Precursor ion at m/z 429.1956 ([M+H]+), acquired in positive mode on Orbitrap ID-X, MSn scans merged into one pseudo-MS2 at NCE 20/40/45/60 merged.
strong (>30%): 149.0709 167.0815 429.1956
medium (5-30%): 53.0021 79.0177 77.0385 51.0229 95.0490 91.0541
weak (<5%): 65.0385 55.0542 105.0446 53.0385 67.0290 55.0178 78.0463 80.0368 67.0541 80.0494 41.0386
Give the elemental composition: C22H28N4O3S. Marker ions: 91.0541 = benzyl/tropylium, 77.0385 = phenyl. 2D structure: O=C(c1cc2n(n1)CCCC2)N1CCN(S(=O)(=O)c2ccc3c(c2)CCCC3)CC1.
